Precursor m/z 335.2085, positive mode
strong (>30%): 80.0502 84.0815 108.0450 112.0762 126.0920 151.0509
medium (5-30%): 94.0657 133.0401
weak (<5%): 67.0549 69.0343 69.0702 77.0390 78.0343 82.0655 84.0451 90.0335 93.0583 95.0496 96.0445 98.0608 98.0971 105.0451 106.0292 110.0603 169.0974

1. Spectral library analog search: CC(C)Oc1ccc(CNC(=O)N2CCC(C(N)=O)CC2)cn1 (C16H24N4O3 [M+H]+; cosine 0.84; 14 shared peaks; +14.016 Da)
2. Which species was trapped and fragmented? [M+H]+
3. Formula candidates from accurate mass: C17H26N4O3 (+2.2 ppm), C12H27ClN8O (+4.8 ppm), C15H23FN8 (-5.2 ppm), C11H27N8O2P (+5.3 ppm), C12H24F2N8O (-8.6 ppm); 20 CHNOPSFCl formulas within 10 ppm
4. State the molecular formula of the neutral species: C17H26N4O3
5. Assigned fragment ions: 151.0509 C7H7N2O2+; 133.0401 C7H5N2O+; 126.0920 C7H12NO+; 112.0762 C6H10NO+; 108.0450 C6H6NO+; 94.0657 C6H8N+; 84.0815 C5H10N+; 80.0502 C5H6N+
6. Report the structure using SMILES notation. CNC(=O)C1CCN(C(=O)NCc2ccc(OC(C)C)nc2)CC1
7. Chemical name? N4-methyl-N1-{[6-(propan-2-yloxy)pyridin-3-yl]methyl}piperidine-1,4-dicarboxamide
8. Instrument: Bruker timsTOF Pro 2
9. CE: 60 eV
10. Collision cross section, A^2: 177.1
